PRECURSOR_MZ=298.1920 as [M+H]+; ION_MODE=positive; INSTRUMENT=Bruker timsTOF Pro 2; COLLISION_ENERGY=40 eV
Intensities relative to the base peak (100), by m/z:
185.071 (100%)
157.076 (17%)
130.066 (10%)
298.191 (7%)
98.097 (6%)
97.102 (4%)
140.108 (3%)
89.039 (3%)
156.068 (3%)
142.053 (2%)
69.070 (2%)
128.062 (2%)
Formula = C18H23N3O
Smiles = Cc1cc(C(=O)N2CCC(C)(C)CC2)ccc1-n1cccn1
